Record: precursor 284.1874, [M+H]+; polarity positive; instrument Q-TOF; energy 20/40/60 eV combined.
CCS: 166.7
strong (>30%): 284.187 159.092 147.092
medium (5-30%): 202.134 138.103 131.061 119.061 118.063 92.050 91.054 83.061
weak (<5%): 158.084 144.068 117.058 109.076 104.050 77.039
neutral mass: 283.1797
precursor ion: C16H22N5+
fragments: 202.134 C12H16N3+, 159.092 C10H11N2+, 147.092 C9H11N2+, 138.103 C7H12N3+, 131.061 C8H7N2+, 119.061 C7H7N2+, 92.050 C6H6N+, 83.061 C4H7N2+
diagnostic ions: 77.039 = phenyl
formula: C16H21N5
rdbe: 9
groups: secondary amine; benzene ring; imidazole; pyrazole
smiles: c1ccc2c(c1)nc(CNCCn1cc(C)cn1)n2CC
name: [(1-ethyl-1H-1,3-benzodiazol-2-yl)methyl][2-(4-methyl-1H-pyrazol-1-yl)ethyl]amine
